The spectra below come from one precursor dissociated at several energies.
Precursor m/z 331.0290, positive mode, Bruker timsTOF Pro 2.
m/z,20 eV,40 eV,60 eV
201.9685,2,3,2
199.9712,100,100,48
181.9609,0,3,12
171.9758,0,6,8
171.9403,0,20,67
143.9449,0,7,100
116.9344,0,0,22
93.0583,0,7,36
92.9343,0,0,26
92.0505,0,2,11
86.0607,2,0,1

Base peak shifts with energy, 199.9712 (C7H7BrNO+) first, then 143.9449 (C4H3BrN+) at the top of the ramp.
Precursor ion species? [M+H]+
Base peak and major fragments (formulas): 199.9712 C7H7BrNO+, 181.9609 C7H5BrN+, 171.9403 C5H3BrNO+, 143.9449 C4H3BrN+, 93.0583 C6H7N+, 92.0505 C6H6N+
What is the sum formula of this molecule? C12H15BrN2O4
SMILES: CCn1cc(Br)cc1C(=O)N1CCOCC1C(=O)O
